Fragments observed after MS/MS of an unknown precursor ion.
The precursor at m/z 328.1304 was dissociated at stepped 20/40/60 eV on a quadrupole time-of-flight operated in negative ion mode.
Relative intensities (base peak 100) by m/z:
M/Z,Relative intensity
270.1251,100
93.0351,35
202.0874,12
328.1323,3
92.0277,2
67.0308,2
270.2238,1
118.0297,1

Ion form [M-H]-; neutral M computed as 328.1304 + 1.0073 = 329.1377.
Taking C17H19N3O4 from the 49 candidates at 10 ppm (+0.4 ppm error, RDBE 10).
Observed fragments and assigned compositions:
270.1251 C15H16N3O2-, loss of C2H2O2
202.0874 C12H12NO2-, loss of C5H6N2O2
93.0351 C6H5O-, loss of C11H13N3O3
Answer: C17H19N3O4, O=C(O)COc1ccc(C(=O)NC2CCCC2n2cccn2)cc1
